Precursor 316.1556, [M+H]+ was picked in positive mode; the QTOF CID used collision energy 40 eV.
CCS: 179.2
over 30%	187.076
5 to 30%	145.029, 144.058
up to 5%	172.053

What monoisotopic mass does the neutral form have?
315.1471
Determine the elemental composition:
C18H21NO4
Annotate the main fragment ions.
187.076 C12H11O2+, 145.029 C9H5O2+, 144.058 C10H8O+
What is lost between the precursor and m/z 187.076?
C6H11NO2
Enter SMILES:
c1oc2ccc(C(C)C)cc2c1C(=O)N1CCC(C(=O)O)CC1
